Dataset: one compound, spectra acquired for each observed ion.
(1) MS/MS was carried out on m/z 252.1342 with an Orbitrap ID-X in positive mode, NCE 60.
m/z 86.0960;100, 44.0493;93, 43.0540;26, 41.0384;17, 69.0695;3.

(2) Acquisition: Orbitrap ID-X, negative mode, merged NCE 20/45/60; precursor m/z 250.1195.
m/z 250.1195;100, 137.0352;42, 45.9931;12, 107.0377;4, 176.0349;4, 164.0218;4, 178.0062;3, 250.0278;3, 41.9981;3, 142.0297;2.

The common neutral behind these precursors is 251.1269 from 252.1342 as [M+H]+; 251.1268 from 250.1195 as [M-H]-.
Give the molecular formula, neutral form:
C12H17N3O3
Peak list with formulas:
from the [M+H]+ precursor, 86.0960 C5H12N+; 44.0493 C2H6N+; 43.0540 C3H7+; 41.0384 C3H5+
Propose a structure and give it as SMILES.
C(C(C)C)C(N)C(=O)Nc1ccc([N+](=O)[O-])cc1
